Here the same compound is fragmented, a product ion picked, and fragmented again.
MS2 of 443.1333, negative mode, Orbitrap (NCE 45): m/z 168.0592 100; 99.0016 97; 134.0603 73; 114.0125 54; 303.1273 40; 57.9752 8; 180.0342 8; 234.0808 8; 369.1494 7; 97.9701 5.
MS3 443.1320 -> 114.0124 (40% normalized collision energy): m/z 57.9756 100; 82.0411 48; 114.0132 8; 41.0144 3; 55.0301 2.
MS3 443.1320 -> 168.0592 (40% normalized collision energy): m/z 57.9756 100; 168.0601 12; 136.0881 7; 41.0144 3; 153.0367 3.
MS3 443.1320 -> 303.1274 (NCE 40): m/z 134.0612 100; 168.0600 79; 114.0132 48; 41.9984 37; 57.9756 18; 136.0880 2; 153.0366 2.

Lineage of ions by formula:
C20H23N6O2S2- -(C17H19N3O2S)-> C3H4N3S-
C20H23N6O2S2- -(C13H13N3O2S)-> C7H10N3S-
C20H23N6O2S2- -(C5H4N2OS)-> C15H19N4OS-
1. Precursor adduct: [M-H]-
2. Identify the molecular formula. C20H24N6O2S2
3. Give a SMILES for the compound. Cc1cccc(C(=O)NC(c2nnc(SCC(=O)Nc3nccs3)n2C)C(C)C)c1
